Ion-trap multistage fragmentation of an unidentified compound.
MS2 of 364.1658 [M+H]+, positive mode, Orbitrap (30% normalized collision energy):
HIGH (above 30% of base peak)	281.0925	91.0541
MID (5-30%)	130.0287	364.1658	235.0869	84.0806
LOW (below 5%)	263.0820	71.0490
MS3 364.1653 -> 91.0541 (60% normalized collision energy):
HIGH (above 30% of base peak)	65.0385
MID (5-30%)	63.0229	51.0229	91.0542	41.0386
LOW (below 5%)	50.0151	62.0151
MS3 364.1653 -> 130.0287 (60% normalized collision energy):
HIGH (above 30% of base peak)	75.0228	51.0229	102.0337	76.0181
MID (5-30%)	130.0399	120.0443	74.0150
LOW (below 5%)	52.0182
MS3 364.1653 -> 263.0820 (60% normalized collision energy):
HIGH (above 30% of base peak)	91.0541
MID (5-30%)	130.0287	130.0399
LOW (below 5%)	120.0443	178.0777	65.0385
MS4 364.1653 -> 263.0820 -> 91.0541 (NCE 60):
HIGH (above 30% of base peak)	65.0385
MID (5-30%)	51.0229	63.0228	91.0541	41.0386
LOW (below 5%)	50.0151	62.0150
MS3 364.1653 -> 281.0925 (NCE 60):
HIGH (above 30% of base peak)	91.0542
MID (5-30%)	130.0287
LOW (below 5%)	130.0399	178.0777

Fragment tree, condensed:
C21H22N3O3+ -(C14H15N3O3)-> C7H7+
C21H22N3O3+ -(C13H18N2O2)-> C8H4NO+
C21H22N3O3+ -(C5H11NO)-> C16H11N2O2+ -(C9H4N2O2)-> C7H7+
Formula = C21H21N3O3
Smiles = n1c(C(=O)N(C)C2CCOC2)c2ccccc2c(=O)n1Cc1ccccc1
